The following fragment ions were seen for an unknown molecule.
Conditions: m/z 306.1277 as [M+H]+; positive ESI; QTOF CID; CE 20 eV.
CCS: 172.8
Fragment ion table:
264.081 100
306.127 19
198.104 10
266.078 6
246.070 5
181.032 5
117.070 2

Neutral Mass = 305.1198
Precursor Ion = C15H20N3O2S+
Fragments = 264.081 C12H14N3O2S+, 246.070 C12H12N3OS+, 181.032 C9H9O2S+
Neutral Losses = C3H6 (propene) to 264.081
Formula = C15H19N3O2S
Rdbe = 8
Groups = sulfonamide, benzene ring, pyrazole
Smiles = CC(C)n1nccc1NS(=O)(=O)c1ccc2c(c1)CCC2
